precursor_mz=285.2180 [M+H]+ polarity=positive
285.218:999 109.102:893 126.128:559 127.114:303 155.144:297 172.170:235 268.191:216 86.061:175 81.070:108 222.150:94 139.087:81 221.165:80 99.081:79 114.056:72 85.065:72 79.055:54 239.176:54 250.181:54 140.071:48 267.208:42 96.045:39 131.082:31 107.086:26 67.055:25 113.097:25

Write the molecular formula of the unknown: C15H28N2O3
Composition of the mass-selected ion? C15H29N2O3+
Annotated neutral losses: H3N (ammonia) to 268.191
Any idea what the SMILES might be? CCOC1CC(NC(=O)C2(N)CC(O)C2)C1(CC)CC
Which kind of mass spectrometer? Bruker timsTOF Pro 2
Energy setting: 20/40/60 eV combined
CCS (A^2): 173.0
